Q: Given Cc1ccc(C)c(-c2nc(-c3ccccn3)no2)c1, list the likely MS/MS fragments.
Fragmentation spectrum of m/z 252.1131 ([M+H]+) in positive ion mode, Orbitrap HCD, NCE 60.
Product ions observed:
-----
79.0539 0.31
95.0488 0.09
96.0441 0.05
103.0539 0.17
105.0696 1.00
121.0394 0.06
123.0801 0.13
133.0645 0.19
-----
